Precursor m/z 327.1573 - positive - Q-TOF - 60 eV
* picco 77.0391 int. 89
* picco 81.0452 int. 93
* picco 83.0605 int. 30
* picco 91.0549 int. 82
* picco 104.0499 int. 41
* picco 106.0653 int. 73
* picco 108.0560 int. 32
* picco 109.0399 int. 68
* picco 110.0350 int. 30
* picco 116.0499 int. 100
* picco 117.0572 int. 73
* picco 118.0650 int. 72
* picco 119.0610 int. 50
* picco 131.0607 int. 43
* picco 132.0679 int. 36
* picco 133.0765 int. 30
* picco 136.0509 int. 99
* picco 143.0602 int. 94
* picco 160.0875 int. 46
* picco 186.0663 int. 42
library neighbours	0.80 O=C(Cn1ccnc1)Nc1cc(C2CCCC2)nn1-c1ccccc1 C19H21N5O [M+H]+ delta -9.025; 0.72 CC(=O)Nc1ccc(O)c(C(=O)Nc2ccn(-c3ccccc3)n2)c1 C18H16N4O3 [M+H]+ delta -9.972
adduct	[M+H]+
neutral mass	326.1491
formula	C16H18N6O2
smiles	C(Cn1cc(NC(=O)Nc2ccn(-c3ccccc3)n2)cn1)OC
